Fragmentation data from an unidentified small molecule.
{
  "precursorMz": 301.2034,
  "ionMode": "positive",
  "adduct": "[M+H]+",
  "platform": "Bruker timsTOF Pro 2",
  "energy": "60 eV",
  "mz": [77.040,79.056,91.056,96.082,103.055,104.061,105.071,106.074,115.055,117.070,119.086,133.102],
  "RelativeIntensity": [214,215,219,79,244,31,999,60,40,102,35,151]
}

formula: C17H24N4O
smiles: CCc1ccc(CCN2CCC(O)(Cn3ccnn3)C2)cc1
